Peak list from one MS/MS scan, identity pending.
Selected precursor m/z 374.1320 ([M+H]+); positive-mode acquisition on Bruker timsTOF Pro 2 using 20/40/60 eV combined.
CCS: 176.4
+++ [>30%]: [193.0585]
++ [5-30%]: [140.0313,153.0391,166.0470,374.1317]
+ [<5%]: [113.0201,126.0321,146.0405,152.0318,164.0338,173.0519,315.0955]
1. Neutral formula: C19H17F2N3O3
2. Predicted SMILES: CNC(=O)COc1cccc(OCc2ccn(-c3ccc(F)cc3F)n2)c1
3. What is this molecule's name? 2-(3-{[1-(2,4-difluorophenyl)-1H-pyrazol-3-yl]methoxy}phenoxy)-N-methylacetamide
